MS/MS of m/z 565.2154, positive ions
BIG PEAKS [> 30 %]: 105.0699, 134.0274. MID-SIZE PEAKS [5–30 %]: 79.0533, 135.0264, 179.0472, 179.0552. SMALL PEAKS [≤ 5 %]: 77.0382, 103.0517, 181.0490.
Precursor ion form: [2M+H]+
Deduce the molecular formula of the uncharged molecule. C13H18N2O3S
The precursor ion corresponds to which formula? C26H37N4O6S2+
Any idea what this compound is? 2-(1,1-dioxo-1lambda6,2-thiazolidin-2-yl)-N-(1-phenylethyl)acetamide
2D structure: CC(NC(=O)CN1CCCS1(=O)=O)c1ccccc1
Instrument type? Bruker timsTOF Pro 2
Which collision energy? 60 eV
